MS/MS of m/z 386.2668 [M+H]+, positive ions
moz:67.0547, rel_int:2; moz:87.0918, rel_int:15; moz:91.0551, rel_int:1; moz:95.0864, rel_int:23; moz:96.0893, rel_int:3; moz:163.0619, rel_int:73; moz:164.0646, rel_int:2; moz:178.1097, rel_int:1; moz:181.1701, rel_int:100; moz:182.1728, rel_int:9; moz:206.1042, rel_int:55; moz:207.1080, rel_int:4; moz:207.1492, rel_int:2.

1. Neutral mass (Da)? 385.2590
2. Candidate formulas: C20H31N7O (+1.3 ppm), C18H36N5O2P (-3.0 ppm), C22H37F2NS (-5.1 ppm), C24H35NO3 (-5.6 ppm), C13H36N7O4P (+7.5 ppm); 28 CHNOPSFCl formulas within 10 ppm
3. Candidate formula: C20H31N7O
4. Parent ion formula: C20H32N7O+
5. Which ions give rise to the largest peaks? 206.1042 C9H12N5O+, 181.1701 C11H21N2+, 163.0619 C7H7N4O+
6. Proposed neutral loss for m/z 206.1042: C11H20N2
7. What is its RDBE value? 9
8. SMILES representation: O=C(Nc1cnc(N2CCNCC2)nc1)N1CCN(C2CC3CCC2C3)CC1
9. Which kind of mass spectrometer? Bruker timsTOF Pro 2
10. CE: 40 eV
11. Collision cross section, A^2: 203.2
